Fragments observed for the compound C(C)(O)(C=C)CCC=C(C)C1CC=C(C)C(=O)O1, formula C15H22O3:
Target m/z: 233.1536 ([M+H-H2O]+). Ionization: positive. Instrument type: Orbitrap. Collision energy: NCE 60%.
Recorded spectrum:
         No.           MZ       RA [%]   assignment
           1      43.0178           18       C2H3O+
           2      53.0385           23        C4H5+
           3      55.0541           25        C4H7+
           4      67.0540           34        C5H7+
           5      79.0540           47        C6H7+
           6      81.0697           29        C6H9+
           7      91.0540          100        C7H7+
           8      93.0697           39        C7H9+
           9      95.0490           25       C6H7O+
          10      95.0853           22       C7H11+
          11     105.0697           57        C8H9+
          12     107.0853           17       C8H11+
          13     117.0698           23        C9H9+
          14     119.0854           55       C9H11+
          15     129.0697           21       C10H9+
          16     131.0854           20      C10H11+
